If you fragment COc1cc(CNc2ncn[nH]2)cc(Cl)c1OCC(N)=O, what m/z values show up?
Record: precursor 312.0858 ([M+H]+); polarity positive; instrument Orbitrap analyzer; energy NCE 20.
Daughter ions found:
strong (>30%): 228.0422 [C10H11ClNO3+]
medium (5-30%): 97.0508 [C3H5N4+] 170.0369 [C8H9ClNO+] 171.0209 [C8H8ClO2+] 216.0423 [C9H11ClNO3+] 312.0859 [C12H15ClN5O3+]
